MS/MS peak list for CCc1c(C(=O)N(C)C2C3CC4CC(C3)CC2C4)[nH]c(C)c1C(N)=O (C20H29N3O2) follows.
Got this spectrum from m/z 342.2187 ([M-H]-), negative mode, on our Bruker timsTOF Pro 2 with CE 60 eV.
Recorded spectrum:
big peaks (over 30%) | 108.082,299.213,324.210
mid-size peaks (5 to 30%) | 131.061,136.077,146.085,174.068,281.202,342.220
small peaks (up to 5%) | 121.051,149.071
Collision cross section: 190.6
